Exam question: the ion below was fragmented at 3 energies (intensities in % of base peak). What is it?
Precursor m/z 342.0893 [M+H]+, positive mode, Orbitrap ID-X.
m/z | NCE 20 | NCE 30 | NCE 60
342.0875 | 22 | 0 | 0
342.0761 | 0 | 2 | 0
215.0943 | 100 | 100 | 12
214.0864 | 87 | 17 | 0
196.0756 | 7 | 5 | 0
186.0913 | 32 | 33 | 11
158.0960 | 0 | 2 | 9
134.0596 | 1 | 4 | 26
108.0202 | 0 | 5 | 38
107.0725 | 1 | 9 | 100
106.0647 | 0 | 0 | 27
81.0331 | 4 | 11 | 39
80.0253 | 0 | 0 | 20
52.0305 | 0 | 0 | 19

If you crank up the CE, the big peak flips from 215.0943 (C13H13NO2+) to 107.0725 (C7H9N+).
Question: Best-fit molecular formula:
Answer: C19H16ClNO3
Question: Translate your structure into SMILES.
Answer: CN(C(=O)c1ccc(COc2ccccc2Cl)o1)c1ccccc1
Question: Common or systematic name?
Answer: 5-((2-Chlorophenoxy)methyl)-N-methyl-N-phenylfuran-2-carboxamide
